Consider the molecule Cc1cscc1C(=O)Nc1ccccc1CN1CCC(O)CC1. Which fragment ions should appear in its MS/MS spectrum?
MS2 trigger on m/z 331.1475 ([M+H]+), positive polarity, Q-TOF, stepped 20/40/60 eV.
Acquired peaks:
≤ 5 %: m/z 77.039 / 97.011
5–30 %: m/z 102.092 / 104.050 / 230.064
> 30 %: m/z 125.006 / 132.045 / 331.148
